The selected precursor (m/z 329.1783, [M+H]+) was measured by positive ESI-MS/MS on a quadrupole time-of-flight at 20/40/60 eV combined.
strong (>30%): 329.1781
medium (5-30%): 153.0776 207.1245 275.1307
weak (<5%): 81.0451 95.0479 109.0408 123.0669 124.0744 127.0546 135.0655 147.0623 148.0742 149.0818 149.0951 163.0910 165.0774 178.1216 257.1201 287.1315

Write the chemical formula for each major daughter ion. 275.1307 C14H16FN4O+; 207.1245 C10H15N4O+; 153.0776 C6H9N4O+
Determine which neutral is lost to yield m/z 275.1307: C4H6
Formula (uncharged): C18H21FN4O
Identify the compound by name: 1-{6-[(cyclopropylmethyl)amino]pyrimidin-4-yl}-5-(3-fluorophenyl)pyrrolidin-3-ol
Canonical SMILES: OC1CC(c2cccc(F)c2)N(c2cc(NCC3CC3)ncn2)C1
